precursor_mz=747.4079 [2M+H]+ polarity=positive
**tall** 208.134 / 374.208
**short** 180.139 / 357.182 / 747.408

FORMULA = C20H27N3O4
FRAGMENTS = 374.208 C20H28N3O4+; 208.134 C12H18NO2+
GROUPS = amide; methoxy; benzene ring; pyrrolidine
SMILES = COc1ccc(C(N)=O)cc1NC(=O)C1CCCN1C(=O)C1CCCCC1
INSTRUMENT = Bruker timsTOF Pro 2
COLLISION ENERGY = 20 eV
CCS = 282.3
